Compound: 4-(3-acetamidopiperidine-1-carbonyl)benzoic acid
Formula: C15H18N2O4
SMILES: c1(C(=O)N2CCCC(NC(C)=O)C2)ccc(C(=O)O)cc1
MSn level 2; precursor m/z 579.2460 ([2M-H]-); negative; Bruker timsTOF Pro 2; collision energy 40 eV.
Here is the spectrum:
s (>30%): [289.119 [C15H17N2O4-]]
m (5-30%): [245.129 [C14H17N2O2-]]
w (<5%): [203.119 [C12H15N2O-]]
CCS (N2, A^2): 234.4
